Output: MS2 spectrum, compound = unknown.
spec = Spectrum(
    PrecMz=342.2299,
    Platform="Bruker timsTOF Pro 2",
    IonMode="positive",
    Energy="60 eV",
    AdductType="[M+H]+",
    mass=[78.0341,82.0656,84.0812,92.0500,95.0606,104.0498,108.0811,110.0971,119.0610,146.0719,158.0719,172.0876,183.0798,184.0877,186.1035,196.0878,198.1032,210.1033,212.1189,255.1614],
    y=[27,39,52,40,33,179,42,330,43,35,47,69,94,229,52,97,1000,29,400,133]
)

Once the [M+H]+ adduct is accounted for, M = 342.2299 - 1.0073 = 341.2226 Da.
10 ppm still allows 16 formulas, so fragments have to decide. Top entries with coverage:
C16H28FN5O2 -0.2 ppm, 26%
C17H32N3O2P -1.7 ppm, 26%
C19H27N5O +3.1 ppm, 100%
C11H31N7O3S +5.0 ppm, 61%
C16H31N5OS -6.8 ppm, 26%
Assigned: C19H27N5O; ppm error +3.1; rings + double bonds 9.
Subformula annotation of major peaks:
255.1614 C15H19N4+, loss of C4H9NO
212.1189 C13H14N3+, loss of C6H14N2O
198.1032 C12H12N3+, loss of C7H16N2O
196.0878 C12H10N3+, loss of C7H18N2O
184.0877 C11H10N3+, loss of C8H18N2O
172.0876 C10H10N3+, loss of C9H18N2O
110.0971 C7H12N+, loss of C12H16N4O
Proposed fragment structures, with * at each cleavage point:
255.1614 *C(C)N1CCC(c2nc(-c3ccccc3)n[nH]2)CC1
212.1189 *CCC(CC*)c1nc(-c2ccccc2)n[nH]1
110.0971 *C1CCN(C(*)C)CC1
The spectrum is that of 2-[4-(3-phenyl-1H-1,2,4-triazol-5-yl)piperidin-1-yl]-N-(propan-2-yl)propanamide, C19H27N5O, SMILES CC(C)NC(=O)C(C)N1CCC(c2nc(-c3ccccc3)n[nH]2)CC1.
